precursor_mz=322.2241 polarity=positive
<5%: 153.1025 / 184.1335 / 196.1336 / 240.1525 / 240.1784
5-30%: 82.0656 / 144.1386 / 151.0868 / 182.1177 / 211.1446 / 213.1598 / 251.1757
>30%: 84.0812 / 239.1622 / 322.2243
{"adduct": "[M+H]+", "formula": "C16H27N5O2", "diagnostic_ions": "84.0812 = tetrahydropyridinium (piperidine type)", "groups": "amide, secondary amine, piperidine, morpholine", "smiles": "CC(C)CC1COCCN1C(=O)c1cn(C2CCNCC2)nn1", "instrument": "Bruker timsTOF Pro 2", "collision_energy": "20 eV", "ccs": "183.4"}
